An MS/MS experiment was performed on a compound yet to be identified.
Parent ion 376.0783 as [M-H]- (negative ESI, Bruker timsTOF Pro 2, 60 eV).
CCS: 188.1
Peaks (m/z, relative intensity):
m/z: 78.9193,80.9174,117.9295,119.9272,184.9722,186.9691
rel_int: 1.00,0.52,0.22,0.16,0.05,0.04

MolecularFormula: C16H20BrN5O. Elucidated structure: CN(C(=O)c1[nH]nc(C2CC2)c1Br)C1CCCc2c1cnn2C. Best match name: 4-bromo-3-cyclopropyl-N-methyl-N-(1-methyl-4,5,6,7-tetrahydro-1H-indazol-4-yl)-1H-pyrazole-5-carboxamide.
